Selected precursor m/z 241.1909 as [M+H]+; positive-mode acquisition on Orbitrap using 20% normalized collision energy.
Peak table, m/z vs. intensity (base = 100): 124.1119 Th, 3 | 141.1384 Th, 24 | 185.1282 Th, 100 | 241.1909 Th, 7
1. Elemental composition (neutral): C13H24N2O2
2. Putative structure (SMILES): CC(C)(C)OC(=O)N1CCCC12CCCNC2
